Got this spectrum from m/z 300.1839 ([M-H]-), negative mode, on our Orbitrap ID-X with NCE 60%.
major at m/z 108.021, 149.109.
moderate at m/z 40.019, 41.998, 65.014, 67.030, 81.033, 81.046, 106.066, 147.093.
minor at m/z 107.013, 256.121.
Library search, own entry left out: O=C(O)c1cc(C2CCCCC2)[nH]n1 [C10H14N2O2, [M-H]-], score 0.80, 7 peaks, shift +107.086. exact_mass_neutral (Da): 301.1903. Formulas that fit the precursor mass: C8H25ClFN9 (+2.1 ppm), C16H23N5O (+3.0 ppm), C16H31NS2 (+4.6 ppm); 7 CHNOPSFCl formulas within 5 ppm. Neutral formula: C16H23N5O. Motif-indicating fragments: 41.998 = cyanate. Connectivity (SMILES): CC(C)n1cc(NC(=O)c2cc(C3CCCCC3)[nH]n2)cn1.
